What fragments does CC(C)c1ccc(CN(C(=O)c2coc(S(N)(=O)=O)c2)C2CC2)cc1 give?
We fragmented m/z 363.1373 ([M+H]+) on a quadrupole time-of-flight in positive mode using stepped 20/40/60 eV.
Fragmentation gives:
133.102,100 "C10H13+" / 105.070,32 "C8H9+" / 91.055,8 "C7H7+" / 118.078,7 "C9H10+" / 117.070,6 "C9H9+" / 173.986,4 "C5H4NO4S+" / 131.086,3 "C10H11+"
